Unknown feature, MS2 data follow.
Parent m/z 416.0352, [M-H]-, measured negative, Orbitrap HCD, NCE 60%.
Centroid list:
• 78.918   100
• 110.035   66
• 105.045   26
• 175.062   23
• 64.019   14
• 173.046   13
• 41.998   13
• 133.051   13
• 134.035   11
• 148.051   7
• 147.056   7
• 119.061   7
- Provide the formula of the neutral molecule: C17H16BrN5O3
- Tentative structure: Cc1c(C(=O)NCC(O)c2cccc(Br)c2)cnn1-c1ccc(=O)[nH]n1
